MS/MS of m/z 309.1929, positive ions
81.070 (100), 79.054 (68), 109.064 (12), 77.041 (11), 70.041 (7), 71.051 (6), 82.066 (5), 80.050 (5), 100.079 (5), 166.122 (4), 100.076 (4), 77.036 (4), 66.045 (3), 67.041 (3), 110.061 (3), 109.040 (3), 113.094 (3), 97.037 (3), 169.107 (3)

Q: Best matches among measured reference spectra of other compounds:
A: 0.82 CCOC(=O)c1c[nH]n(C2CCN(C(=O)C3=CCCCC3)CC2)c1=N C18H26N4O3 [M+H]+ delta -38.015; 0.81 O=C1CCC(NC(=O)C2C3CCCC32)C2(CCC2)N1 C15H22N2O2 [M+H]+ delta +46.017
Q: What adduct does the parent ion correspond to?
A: [M+H]+
Q: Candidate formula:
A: C15H24N4O3
Q: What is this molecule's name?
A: 1-(1-methoxycyclohexanecarbonyl)-3-[(1H-1,2,3-triazol-1-yl)methyl]pyrrolidin-3-ol
Q: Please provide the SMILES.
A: COC1(C(=O)N2CCC(O)(Cn3ccnn3)C2)CCCCC1
Q: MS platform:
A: Bruker timsTOF Pro 2
Q: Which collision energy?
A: 60 eV
Q: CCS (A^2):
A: 170.3
